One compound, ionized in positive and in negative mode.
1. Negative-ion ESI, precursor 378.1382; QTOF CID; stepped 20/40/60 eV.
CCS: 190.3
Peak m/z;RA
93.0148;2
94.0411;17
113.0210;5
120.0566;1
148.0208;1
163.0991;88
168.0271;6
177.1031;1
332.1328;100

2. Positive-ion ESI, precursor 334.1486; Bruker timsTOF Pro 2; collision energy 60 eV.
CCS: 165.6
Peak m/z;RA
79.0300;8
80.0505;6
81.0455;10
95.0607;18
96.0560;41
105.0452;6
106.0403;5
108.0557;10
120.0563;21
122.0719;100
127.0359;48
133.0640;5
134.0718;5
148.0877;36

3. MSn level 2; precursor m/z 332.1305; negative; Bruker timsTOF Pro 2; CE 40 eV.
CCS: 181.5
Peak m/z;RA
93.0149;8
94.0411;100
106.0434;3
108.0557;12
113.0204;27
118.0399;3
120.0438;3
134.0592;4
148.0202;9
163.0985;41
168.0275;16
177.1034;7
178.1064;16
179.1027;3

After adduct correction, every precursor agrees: 333.1400 from 378.1382 as [M+HCOO]-, 333.1413 from 334.1486 as [M+H]+, 333.1378 from 332.1305 as [M-H]-.
{"formula": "C16H17F2N5O", "fragments": "from the [M+H]+ precursor, 127.0359 C7H5F2+; 108.0557 C5H6N3+; 105.0452 C6H5N2+; 96.0560 C4H6N3+; 95.0607 C5H7N2+", "smiles": "O=C(NCc1cc(F)ccc1F)N1CCN(c2cccnn2)CC1"}
